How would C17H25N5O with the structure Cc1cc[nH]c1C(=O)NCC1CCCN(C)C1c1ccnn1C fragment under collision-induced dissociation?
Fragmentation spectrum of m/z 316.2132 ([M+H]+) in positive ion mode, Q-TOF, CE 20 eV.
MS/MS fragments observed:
316.214 100 C17H26N5O+ | 285.171 28 C16H21N4O+ | 235.157 12 C12H19N4O+ | 209.177 14 C11H21N4+ | 192.150 32 C11H18N3+ | 180.150 38 C10H18N3+ | 178.134 59 C10H16N3+ | 110.097 35 C7H12N+
Collision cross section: 173.4
